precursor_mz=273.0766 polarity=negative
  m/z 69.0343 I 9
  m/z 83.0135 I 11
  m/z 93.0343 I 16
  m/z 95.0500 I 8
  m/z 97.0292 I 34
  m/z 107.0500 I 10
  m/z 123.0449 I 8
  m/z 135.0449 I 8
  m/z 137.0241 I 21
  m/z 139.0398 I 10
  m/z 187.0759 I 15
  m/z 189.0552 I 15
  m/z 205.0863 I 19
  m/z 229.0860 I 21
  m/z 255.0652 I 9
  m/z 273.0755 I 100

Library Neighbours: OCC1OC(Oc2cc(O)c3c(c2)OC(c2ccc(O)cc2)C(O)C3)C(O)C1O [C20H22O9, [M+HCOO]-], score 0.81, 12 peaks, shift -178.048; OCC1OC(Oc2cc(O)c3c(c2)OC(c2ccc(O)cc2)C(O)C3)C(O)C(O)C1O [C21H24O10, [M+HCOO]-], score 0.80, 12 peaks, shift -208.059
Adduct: [M-H]-
Formula: C15H14O5
Np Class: Shikimates and Phenylpropanoids > Flavonoids > Flavan-3-ols
Name: (+)-Afzelechin
Smiles: Oc1ccc(C2Oc3cc(O)cc(O)c3CC2O)cc1
Instrument: Orbitrap ID-X
Collision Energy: merged NCE 20/30/60
